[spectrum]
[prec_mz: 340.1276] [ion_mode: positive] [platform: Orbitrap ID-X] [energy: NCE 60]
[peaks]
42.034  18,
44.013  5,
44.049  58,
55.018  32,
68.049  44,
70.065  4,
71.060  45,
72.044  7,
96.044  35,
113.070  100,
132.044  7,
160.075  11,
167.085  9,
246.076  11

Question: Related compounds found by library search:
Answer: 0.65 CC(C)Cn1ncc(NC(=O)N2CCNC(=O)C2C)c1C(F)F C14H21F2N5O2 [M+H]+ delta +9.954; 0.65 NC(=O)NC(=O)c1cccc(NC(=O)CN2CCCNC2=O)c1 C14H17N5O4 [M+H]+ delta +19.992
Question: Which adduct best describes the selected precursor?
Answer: [M+H]+
Question: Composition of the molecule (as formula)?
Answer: C18H17N3O4
Question: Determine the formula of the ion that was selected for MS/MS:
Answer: C18H18N3O4+
Question: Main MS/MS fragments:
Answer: 113.070 C5H9N2O+; 71.060 C3H7N2+; 68.049 C4H6N+
Question: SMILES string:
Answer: Cc1noc(NC(=O)c2c(O)c3cccc4c3n(c2=O)CCC4)c1C
